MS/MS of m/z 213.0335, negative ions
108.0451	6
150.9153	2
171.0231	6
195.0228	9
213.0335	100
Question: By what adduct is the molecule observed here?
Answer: [M-H]-
Question: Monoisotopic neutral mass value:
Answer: 214.0412
Question: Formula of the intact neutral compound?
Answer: C8H10N2O3S
Question: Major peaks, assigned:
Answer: 195.0228 C8H7N2O2S-; 171.0231 C6H7N2O2S-
Question: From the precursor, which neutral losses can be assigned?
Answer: H2O (water) to 195.0228; C2H2O (ketene) to 171.0231
Question: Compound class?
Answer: Benzenoids > Benzene and substituted derivatives > Benzenesulfonamides
Question: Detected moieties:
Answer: amide; aniline nitrogen; sulfonamide; benzene ring
Question: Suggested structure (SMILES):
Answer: CC(=O)NS(=O)(=O)c1ccc(N)cc1
Question: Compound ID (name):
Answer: sulfacetamide
Question: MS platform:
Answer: Orbitrap ID-X
Question: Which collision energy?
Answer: NCE 20%
